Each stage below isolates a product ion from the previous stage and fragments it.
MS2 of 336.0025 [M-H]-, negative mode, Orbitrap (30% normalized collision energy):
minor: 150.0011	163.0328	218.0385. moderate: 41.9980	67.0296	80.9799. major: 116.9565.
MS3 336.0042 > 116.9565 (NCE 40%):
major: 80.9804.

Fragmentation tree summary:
C14H11ClN3OS2- -(C10H9N3OS)-> C4H2ClS-
1. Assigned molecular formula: C14H12ClN3OS2
2. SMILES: O=C(NCC(c1cccs1)n1cccn1)c1ccc(Cl)s1
